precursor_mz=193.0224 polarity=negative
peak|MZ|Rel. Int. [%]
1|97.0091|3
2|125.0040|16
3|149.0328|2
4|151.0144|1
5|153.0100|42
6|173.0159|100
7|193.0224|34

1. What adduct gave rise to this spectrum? [M-H]-
2. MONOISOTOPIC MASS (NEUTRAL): 194.0303
3. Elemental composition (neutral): C6H5F3N2O2
4. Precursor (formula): C6H4F3N2O2-
5. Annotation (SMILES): Cc1[nH]nc(C(F)(F)F)c1C(=O)O
6. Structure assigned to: 5-methyl-3-(trifluoromethyl)-1H-pyrazole-4-carboxylic acid
7. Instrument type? Orbitrap ID-X
8. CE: 15% (normalized)
